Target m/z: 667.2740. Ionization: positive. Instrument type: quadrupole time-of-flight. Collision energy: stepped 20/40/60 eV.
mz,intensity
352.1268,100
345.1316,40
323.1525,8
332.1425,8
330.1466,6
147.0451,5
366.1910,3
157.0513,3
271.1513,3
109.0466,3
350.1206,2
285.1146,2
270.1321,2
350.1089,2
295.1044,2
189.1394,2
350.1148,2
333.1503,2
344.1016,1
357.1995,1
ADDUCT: [2M+Na]+
FORMULA: C18H18N4O2
NAME: 5-[2-(1,2,4-oxadiazol-3-yl)azepane-1-carbonyl]quinoline
SMILES: C1(c2ncon2)CCCCCN1C(=O)c1cccc2ncccc12
